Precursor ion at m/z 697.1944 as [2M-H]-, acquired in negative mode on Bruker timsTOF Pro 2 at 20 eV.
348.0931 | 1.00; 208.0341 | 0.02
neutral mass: 349.1009
formula: C15H16FN5O2S
